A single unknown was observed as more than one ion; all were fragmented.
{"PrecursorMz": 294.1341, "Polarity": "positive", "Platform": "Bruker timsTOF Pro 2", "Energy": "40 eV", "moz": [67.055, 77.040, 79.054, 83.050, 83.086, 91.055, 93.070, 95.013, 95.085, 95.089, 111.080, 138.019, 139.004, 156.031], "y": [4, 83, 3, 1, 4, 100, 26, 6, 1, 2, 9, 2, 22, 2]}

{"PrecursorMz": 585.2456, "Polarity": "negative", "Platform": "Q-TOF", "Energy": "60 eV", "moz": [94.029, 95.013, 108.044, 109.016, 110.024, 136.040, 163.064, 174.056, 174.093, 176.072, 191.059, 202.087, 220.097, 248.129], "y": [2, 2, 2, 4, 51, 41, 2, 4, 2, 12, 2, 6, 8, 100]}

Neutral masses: 293.1268 from 294.1341 as [M+H]+, 293.1264 from 585.2456 as [2M-H]-.
{"formula": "C15H19NO5", "fragments": "from the [2M-H]- precursor, 248.129 C14H18NO3-; 220.097 C12H14NO3-; 176.072 C10H10NO2-; 136.040 C7H6NO2-; 110.024 C5H4NO2-", "smiles": "CCOC1CC(NC(=O)c2ccc(C(=O)O)o2)C12CCC2"}
